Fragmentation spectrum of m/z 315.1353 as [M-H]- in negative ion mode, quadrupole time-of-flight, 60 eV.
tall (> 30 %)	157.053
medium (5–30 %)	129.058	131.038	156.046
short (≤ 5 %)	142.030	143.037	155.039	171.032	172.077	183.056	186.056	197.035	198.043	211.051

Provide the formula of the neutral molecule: C17H20N2O4
Assign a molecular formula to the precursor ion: C17H19N2O4-
Which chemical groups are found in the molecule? carboxylic acid, amide, methoxy, benzene ring, pyridine
Output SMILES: c1c(C(=O)NC(C(=O)O)C(C)C)c(C)nc2cc(OC)ccc12
